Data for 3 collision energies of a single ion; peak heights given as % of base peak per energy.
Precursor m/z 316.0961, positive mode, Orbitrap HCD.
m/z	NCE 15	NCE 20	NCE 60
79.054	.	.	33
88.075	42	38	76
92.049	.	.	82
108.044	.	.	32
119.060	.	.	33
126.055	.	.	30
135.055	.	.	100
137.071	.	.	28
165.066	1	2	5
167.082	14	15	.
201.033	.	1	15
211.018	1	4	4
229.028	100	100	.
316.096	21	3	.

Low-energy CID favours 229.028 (C8H9N2O4S+), whereas high-energy CID favours 135.055 (C7H7N2O+).
Question: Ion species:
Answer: [M+H]+
Question: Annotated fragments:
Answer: 229.028 C8H9N2O4S+, 201.033 C7H9N2O3S+, 167.082 C8H11N2O2+, 137.071 C7H9N2O+, 135.055 C7H7N2O+, 119.060 C7H7N2+, 108.044 C6H6NO+, 92.049 C6H6N+
Question: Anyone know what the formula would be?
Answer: C12H17N3O5S
Question: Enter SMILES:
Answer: O=C(O)c1cccc(CCNS(=O)(=O)N2CCOCC2)n1
